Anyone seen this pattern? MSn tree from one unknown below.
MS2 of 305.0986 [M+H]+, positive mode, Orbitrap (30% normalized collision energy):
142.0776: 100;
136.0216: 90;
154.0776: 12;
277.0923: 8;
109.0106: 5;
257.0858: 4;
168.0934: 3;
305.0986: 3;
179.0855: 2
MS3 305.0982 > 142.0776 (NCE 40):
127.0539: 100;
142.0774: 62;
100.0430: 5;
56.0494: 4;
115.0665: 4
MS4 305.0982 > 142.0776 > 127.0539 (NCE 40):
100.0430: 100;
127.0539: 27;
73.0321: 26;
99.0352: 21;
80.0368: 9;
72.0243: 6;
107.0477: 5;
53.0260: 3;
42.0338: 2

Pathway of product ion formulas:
C13H14FN6S+ -(C7H5N3S)-> C6H9FN3+ -(CH3)-> C5H6FN3+
- Provide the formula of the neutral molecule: C13H13FN6S
- Output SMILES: C(C)c1ncnc(NCc2cn(-c3cccs3)nn2)c1F
